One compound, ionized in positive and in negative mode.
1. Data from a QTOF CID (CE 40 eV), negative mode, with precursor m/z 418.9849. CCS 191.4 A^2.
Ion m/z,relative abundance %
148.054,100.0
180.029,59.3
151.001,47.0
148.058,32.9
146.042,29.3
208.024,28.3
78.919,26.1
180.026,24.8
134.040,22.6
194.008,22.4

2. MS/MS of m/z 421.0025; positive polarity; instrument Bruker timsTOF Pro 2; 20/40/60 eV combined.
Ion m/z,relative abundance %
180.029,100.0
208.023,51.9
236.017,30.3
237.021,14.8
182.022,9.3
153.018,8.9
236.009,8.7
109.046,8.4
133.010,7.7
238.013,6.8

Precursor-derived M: 419.9922 from 418.9849 as [M-H]-; 419.9952 from 421.0025 as [M+H]+.
Question: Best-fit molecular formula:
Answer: C18H14BrFN2O2S
Question: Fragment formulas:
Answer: from the [M+H]+ precursor, 236.017 C11H7FNO2S+, 208.023 C10H7FNOS+, 180.029 C9H7FNS+, 109.046 C7H6F+
Question: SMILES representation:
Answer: n1(CC(=O)Nc2ccc(Br)c(C)c2)c(-c2ccc(F)cc2)csc1=O
